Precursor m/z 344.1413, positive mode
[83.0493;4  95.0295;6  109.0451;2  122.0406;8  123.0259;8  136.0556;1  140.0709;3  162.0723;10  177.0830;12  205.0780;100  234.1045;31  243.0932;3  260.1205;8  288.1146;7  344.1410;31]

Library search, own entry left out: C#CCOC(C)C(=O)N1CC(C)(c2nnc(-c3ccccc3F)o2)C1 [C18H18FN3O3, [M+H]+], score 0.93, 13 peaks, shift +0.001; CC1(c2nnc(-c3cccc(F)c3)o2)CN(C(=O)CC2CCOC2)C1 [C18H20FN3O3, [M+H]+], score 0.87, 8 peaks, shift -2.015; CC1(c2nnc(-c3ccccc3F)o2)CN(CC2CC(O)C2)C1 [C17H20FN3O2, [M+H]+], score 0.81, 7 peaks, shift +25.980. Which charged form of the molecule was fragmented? [M+H]+. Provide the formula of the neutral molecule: C18H18FN3O3. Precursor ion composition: C18H19FN3O3+. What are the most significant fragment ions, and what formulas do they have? 288.1146 C15H15FN3O2+; 260.1205 C14H15FN3O+; 234.1045 C12H13FN3O+; 205.0780 C11H10FN2O+; 177.0830 C10H10FN2+; 95.0295 C6H4F+; 83.0493 C5H7O+. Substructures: amide, benzene ring, aryl fluoride, alkyne. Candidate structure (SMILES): C#CCOC(C)C(=O)N1CC(C)(c2nnc(-c3cccc(F)c3)o2)C1. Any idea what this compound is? 1-{3-[5-(3-fluorophenyl)-1,3,4-oxadiazol-2-yl]-3-methylazetidin-1-yl}-2-(prop-2-yn-1-yloxy)propan-1-one. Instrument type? Bruker timsTOF Pro 2. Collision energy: 20/40/60 eV combined. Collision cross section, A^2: 183.7.
